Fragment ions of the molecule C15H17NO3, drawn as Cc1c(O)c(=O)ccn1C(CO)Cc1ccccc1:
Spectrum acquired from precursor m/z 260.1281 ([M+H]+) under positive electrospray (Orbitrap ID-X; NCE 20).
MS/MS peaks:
260.1285 68 C15H18NO3+
126.0549 100 C6H8NO2+
117.0698 35 C9H9+
105.0698 4 C8H9+
91.0542 52 C7H7+
